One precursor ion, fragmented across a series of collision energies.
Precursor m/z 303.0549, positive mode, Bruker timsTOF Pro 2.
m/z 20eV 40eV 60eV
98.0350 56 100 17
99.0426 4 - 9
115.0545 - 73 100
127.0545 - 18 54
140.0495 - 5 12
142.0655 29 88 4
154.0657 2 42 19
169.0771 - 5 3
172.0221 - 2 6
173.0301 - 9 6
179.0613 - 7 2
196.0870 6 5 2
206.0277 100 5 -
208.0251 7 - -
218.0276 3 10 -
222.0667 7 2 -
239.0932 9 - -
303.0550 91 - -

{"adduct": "[M+H]+", "fragments": "206.0277 C10H8NO2S+, 154.0657 C11H8N+, 142.0655 C10H8N+, 140.0495 C10H6N+, 127.0545 C10H7+, 98.0350 C3H4N3O+", "formula": "C13H10N4O3S", "smiles": "O=c1nc(CN2c3cccc4cccc(c34)S2(=O)=O)[nH][nH]1"}
